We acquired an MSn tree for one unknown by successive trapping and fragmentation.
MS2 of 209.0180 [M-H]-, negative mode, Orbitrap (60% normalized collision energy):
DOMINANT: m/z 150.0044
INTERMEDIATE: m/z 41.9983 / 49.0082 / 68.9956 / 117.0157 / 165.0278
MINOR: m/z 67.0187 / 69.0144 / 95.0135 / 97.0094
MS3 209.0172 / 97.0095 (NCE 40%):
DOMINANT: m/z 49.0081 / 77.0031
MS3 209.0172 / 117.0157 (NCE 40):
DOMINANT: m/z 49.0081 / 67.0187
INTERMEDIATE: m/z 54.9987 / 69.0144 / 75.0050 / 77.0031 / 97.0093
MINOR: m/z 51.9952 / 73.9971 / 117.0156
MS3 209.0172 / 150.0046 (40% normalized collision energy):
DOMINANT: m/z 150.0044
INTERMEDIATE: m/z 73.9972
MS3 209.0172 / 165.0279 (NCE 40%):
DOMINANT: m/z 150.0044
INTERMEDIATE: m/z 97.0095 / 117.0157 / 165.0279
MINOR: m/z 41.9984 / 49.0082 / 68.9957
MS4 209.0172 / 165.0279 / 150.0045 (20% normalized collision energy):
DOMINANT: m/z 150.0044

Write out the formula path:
C6H4F3N2O3-, minus C2H3O2 gives C4HF3N2O-
C6H4F3N2O3-, minus CO2 gives C5H4F3N2O-, minus CH3 gives C4HF3N2O-
{"formula": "C6H5F3N2O3", "smiles": "O=C(O)CN1N=C(C(F)(F)F)CC1=O"}
